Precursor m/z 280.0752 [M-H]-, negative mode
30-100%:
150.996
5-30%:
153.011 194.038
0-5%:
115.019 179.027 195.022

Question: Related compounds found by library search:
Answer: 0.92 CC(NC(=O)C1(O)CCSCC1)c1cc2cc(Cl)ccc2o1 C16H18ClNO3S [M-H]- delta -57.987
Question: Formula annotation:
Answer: C14H16ClNO3
Question: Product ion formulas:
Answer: 194.038 C10H9ClNO-; 153.011 C8H6ClO-; 150.996 C8H4ClO-; 115.019 C8H3O-
Question: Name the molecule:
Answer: N-[1-(5-chloro-1-benzofuran-2-yl)ethyl]-2-hydroxy-2-methylpropanamide
Question: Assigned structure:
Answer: CC(NC(=O)C(C)(C)O)c1cc2cc(Cl)ccc2o1
Question: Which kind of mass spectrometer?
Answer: Bruker timsTOF Pro 2
Question: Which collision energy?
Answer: 40 eV
Question: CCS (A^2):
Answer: 167.9
